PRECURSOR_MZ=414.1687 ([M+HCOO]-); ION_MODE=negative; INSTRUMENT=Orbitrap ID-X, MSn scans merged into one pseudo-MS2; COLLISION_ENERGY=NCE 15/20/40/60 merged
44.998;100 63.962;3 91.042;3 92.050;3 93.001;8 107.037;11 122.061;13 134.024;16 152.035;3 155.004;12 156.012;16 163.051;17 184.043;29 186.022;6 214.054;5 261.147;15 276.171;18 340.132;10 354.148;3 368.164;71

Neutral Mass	369.1722
Candidate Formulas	C16H30F2NO2PS (+0.6 ppm), C10H21F6N7O (-1.8 ppm), C20H29ClFNS (+3.2 ppm), C12H25ClF5N5 (-3.7 ppm), C17H27N3O4S (-4.7 ppm); 31 CHNOPSFCl formulas within 5 ppm
Formula	C17H27N3O4S
Precursor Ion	C18H28N3O6S-
Fragments	368.164 C17H26N3O4S-; 276.171 C15H22N3O2-; 184.043 C8H10NO2S-; 163.051 C8H7N2O2-; 156.012 C6H6NO2S-; 155.004 C6H5NO2S-; 122.061 C7H8NO-; 107.037 C6H5NO-
Neutral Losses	CH2O2 (formic acid from the adduct) to 368.164
Groups	amide, sulfone, methoxy, tertiary amine, aniline nitrogen, benzene ring, pyrrolidine
Name	amisulpride
Smiles	CCN1CCCC1CNC(=O)c1cc(S(=O)(=O)CC)c(N)cc1OC
